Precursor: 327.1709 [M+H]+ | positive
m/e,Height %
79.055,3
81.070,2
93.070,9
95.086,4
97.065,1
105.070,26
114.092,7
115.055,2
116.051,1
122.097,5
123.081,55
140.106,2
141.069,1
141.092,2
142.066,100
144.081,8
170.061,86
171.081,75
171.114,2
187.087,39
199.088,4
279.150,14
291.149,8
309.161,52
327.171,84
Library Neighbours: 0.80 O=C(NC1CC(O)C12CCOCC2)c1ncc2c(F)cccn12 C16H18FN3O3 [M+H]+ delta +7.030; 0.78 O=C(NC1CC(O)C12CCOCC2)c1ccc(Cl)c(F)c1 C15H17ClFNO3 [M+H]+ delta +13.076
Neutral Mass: 326.1630
Formula: C19H22N2O3
Smiles: N#Cc1cccc(C2(C(=O)NC3CC(O)C34CCOCC4)CC2)c1
Instrument: Bruker timsTOF Pro 2
Collision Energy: 20 eV
Ccs: 180.5
